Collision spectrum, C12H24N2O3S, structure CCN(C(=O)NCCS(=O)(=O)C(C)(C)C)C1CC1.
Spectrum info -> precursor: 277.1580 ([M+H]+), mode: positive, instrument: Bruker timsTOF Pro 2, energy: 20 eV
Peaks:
84.044|40 86.097|999 112.076|281 130.087|53 136.007|76 203.085|40 221.096|236 277.158|129
CCS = 161.5
